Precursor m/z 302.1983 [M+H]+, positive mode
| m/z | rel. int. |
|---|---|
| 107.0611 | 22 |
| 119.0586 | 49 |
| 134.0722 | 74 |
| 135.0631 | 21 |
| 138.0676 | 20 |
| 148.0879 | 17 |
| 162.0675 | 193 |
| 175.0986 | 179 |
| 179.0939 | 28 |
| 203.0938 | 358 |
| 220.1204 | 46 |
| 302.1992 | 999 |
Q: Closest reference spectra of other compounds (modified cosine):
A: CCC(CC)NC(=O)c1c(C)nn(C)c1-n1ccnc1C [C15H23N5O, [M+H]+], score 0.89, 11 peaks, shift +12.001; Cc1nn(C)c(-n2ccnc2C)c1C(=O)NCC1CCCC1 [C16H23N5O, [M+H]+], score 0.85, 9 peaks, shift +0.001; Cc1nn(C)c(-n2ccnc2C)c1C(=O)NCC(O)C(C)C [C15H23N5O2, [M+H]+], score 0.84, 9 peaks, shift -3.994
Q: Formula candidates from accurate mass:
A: C13H24FN5O2 (-1.3 ppm), C16H23N5O (+2.5 ppm), C13H27N5OS (-8.7 ppm); 10 CHNOPSFCl formulas within 10 ppm
Q: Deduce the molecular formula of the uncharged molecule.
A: C16H23N5O
Q: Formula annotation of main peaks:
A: 220.1204 C10H14N5O+, 203.0938 C10H11N4O+, 175.0986 C9H11N4+
Q: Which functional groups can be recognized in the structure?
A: amide, imidazole, pyrazole
Q: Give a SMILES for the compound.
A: C=CCC(CC)NC(=O)c1c(C)nn(C)c1-n1ccnc1C
Q: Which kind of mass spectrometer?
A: Bruker timsTOF Pro 2
Q: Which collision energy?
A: stepped 20/40/60 eV
Q: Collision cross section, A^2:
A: 175.2
